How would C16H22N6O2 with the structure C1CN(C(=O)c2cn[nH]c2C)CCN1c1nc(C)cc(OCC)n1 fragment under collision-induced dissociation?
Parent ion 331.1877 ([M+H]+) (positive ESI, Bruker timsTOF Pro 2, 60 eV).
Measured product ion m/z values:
strong (>30%): 109.0401 [C5H5N2O+] 152.0828 [C7H10N3O+]
medium (5-30%): 82.0293 [C4H4NO+]
weak (<5%): 84.0446 [C4H6NO+] 178.0983 [C9H12N3O+]
